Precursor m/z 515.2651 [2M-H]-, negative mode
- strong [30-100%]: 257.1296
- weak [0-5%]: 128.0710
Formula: C15H18N2O2
Fragments: 257.1296 C15H17N2O2-
Smiles: CN(Cc1ccc2cc[nH]c2c1)CC1CC1C(=O)O
Instrument: Bruker timsTOF Pro 2
Collision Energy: 20 eV
Ccs: 226.8
